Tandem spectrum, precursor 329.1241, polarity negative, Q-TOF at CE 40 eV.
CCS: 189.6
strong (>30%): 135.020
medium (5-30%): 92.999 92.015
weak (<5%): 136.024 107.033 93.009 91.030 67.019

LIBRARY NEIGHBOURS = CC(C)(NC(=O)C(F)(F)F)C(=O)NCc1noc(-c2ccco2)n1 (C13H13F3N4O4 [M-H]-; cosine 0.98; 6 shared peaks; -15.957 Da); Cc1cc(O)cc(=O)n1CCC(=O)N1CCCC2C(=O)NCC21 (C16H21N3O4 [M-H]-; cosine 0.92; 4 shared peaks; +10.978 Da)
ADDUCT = [M-H]-
FORMULA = C16H18N4O4
SMILES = O=C(NCc1noc(-c2ccco2)n1)C1(C(=O)NC2CC2)CCC1
